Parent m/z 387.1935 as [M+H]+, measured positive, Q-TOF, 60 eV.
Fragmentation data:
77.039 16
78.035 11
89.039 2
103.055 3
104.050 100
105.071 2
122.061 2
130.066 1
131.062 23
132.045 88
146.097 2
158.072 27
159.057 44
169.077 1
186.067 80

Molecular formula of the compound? C22H22N6O. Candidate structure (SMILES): Cc1ccc(C)c(-n2ncc(NC(=O)c3ccc(-n4cncn4)cc3C)c2C)c1.
